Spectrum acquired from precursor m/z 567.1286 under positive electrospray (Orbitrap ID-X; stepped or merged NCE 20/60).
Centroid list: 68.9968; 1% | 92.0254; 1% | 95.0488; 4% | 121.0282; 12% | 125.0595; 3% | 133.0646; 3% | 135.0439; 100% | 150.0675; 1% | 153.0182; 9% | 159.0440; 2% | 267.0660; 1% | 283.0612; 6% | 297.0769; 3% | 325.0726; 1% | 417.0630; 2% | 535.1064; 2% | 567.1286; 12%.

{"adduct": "[M+H]+", "formula": "C32H22O10", "groups": "phenol; methoxy; benzene ring", "name": "Isoginkgetin", "smiles": "COc1ccc(-c2cc(=O)c3c(O)cc(O)c(-c4cc(-c5cc(=O)c6c(O)cc(O)cc6o5)ccc4OC)c3o2)cc1", "main_genus": "Ginkgo"}
